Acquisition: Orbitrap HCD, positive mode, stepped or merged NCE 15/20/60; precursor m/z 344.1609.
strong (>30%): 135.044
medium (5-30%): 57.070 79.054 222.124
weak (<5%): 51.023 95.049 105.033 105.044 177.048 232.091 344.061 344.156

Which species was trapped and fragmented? [M+H]+. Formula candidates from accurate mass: C18H21N3O4 (+1.2 ppm), C15H28ClF2NOS (-3.5 ppm), C13H22ClN7O2 (+3.7 ppm); 23 CHNOPSFCl formulas within 5 ppm. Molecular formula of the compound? C18H21N3O4. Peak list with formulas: 222.124 C11H16N3O2+; 135.044 C8H7O2+; 57.070 C4H9+. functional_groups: lactam; benzene ring. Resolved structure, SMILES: CC(C)(C)c1noc(C2CC(=O)N(Cc3ccc4c(c3)OCO4)C2)n1.
